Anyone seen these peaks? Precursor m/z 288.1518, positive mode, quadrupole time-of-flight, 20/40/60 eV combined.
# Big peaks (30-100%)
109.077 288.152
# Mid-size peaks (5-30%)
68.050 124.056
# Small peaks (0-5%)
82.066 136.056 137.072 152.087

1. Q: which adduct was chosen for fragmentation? [M+H]+
2. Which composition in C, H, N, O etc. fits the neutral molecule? C16H18FN3O
3. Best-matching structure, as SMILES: Cc1nn(C)cc1CC(=O)N1CCCc2c(F)cccc21
4. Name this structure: 2-(1,3-dimethyl-1H-pyrazol-4-yl)-1-(5-fluoro-1,2,3,4-tetrahydroquinolin-1-yl)ethan-1-one
